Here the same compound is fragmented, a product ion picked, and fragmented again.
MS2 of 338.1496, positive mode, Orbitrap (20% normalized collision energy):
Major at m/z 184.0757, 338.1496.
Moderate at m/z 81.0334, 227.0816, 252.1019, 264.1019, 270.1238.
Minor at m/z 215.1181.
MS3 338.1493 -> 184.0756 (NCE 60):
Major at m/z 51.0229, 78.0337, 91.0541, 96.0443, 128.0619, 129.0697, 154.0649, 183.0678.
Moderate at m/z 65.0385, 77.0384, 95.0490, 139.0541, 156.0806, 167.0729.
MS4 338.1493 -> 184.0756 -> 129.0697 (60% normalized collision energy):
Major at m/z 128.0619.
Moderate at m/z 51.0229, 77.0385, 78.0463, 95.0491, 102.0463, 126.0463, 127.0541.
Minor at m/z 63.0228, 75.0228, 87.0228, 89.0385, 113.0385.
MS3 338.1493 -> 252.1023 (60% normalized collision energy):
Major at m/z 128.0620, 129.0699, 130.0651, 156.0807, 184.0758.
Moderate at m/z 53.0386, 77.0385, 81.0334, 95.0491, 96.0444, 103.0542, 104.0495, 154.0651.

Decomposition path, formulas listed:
C19H20N3O3+ -(C7H10N2O2)-> C12H10NO+ -(C2HNO)-> C10H9+
adduct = [M+H]+
formula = C19H19N3O3
smiles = O=C(NCc1ccco1)N(C)Cc1cccnc1Oc1ccccc1
name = 3-[(FURAN-2-YL)METHYL]-1-METHYL-1-[(2-PHENOXYPYRIDIN-3-YL)METHYL]UREA
